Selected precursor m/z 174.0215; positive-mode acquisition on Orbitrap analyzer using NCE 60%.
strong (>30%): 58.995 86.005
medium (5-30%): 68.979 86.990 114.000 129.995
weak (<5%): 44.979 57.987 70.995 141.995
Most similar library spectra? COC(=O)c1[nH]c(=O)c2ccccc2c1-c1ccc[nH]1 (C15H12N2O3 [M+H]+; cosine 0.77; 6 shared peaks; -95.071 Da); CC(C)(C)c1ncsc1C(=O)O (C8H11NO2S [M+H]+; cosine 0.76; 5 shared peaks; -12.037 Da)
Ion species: [M+H]+
What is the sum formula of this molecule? C6H7NO3S
Main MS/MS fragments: 141.995 C5H4NO2S+; 129.995 C4H4NO2S+; 114.000 C4H4NOS+; 86.005 C3H4NS+; 68.979 C3HS+
Identify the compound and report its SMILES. COCc1ncsc1C(=O)O
Name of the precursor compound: 4-(methoxymethyl)-1,3-thiazole-5-carboxylic acid
